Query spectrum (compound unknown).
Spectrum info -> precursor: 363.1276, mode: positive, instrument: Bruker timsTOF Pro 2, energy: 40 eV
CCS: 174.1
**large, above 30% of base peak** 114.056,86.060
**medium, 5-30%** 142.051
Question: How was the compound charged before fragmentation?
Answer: [M+H]+
Question: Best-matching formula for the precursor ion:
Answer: C14H18F3N4O4+
Question: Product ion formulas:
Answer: 114.056 C5H8NO2+; 86.060 C4H8NO+
Question: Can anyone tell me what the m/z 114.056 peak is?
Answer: C5H8NO2+
Question: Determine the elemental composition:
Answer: C14H17F3N4O4
Question: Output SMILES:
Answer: Cc1noc(C2(C(F)(F)F)CCN(C(=O)CN3CCOCC3=O)C2)n1
